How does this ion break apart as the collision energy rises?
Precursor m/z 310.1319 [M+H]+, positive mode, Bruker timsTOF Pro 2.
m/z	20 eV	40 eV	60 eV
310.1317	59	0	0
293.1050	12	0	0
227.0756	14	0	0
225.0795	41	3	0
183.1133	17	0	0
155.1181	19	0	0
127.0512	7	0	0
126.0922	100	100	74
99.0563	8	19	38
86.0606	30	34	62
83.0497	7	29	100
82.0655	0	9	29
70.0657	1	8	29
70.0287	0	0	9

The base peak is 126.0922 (C7H12NO+) when the collision energy is low and 83.0497 (C5H7O+) when it is high.
1. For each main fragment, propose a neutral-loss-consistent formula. 293.1050 C15H18ClN2O2+, 225.0795 C11H14ClN2O+, 183.1133 C9H15N2O2+, 155.1181 C8H15N2O+, 126.0922 C7H12NO+, 99.0563 C4H7N2O+, 86.0606 C4H8NO+, 83.0497 C5H7O+
2. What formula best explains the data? C15H20ClN3O2
3. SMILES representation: CC1(C)CC(=O)NCCN1CC(=O)Nc1ccc(Cl)cc1
